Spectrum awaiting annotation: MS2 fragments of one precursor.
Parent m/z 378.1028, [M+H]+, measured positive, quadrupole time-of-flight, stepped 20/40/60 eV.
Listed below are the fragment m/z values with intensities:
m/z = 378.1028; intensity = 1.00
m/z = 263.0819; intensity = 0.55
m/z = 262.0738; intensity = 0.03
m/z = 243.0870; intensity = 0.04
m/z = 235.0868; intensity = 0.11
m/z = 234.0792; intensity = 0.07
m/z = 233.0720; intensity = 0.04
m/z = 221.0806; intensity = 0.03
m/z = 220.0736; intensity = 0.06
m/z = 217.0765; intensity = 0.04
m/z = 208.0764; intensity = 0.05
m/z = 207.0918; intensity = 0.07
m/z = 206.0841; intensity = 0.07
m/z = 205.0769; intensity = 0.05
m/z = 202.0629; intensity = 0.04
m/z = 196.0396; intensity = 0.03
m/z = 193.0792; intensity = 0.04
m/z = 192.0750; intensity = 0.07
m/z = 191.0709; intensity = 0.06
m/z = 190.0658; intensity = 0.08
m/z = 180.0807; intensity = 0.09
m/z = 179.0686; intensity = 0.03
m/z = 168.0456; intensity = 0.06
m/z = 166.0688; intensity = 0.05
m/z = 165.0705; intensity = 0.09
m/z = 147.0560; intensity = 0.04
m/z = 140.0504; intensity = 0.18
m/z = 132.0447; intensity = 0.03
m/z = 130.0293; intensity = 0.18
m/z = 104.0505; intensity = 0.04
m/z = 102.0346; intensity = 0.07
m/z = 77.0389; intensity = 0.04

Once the [M+H]+ adduct is accounted for, M = 378.1028 - 1.0073 = 377.0955 Da.
Elemental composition C19H15N5O2S (+2.3 ppm, RDBE 15), picked from 129 formulas within 10 ppm.
Assign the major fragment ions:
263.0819 C16H11N2O2+, loss of C3H5N3S
235.0868 C15H11N2O+, loss of C4H5N3OS
233.0720 C15H9N2O+, loss of C4H7N3OS
207.0918 C14H11N2+, loss of C5H5N3O2S
206.0841 C14H10N2+, loss of C5H6N3O2S
205.0769 C14H9N2+, loss of C5H7N3O2S
77.0389 C6H5+, loss of C13H11N5O2S; phenyl
Everything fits 6-cyclopropyl-N-(5-methyl-1,3,4-thiadiazol-2-yl)-3-phenyl-[1,2]oxazolo[5,4-b]pyridine-4-carboxamide, C19H15N5O2S, SMILES Cc1nnc(NC(=O)c2cc(C3CC3)nc3onc(-c4ccccc4)c23)s1.
